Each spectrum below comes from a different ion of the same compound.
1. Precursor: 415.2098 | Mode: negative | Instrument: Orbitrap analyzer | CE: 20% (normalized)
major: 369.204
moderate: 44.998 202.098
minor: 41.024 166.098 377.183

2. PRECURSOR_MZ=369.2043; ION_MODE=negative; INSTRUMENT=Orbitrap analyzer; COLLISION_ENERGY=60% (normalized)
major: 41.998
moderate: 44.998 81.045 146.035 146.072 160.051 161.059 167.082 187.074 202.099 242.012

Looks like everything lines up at 370.2116 from 415.2098 as [M+HCOO]-; 370.2116 from 369.2043 as [M-H]- neutral.
Q: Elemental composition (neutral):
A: C19H26N6O2
Q: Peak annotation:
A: from the [M+HCOO]- precursor, 369.204 C19H25N6O2-, 202.098 C11H12N3O-
Q: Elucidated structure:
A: O=C1CC(NC(=O)Cc2c(C)nn(C)c2C)C(c2ccnn2C)N1C1CC1
